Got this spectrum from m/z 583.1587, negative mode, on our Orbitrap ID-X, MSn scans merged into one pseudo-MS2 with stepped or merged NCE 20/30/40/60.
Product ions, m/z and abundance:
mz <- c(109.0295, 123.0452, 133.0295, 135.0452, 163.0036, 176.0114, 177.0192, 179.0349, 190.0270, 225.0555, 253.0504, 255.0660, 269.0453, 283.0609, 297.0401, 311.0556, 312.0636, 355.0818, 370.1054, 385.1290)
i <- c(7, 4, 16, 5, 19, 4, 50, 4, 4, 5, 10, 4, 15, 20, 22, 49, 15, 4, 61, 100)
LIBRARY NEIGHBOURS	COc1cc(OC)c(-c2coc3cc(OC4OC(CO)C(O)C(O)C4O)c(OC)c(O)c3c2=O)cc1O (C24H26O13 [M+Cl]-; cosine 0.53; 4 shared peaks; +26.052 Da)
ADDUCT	[M+Cl]-
NEUTRAL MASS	548.1894
FORMULA	C27H32O12
CLASS	Flavonoids
NAME	Maohuoside A
SMILES	COc1ccc(-c2oc3c(CCC(C)(C)O)c(OC4OC(CO)C(O)C(O)C4O)cc(O)c3c(=O)c2O)cc1
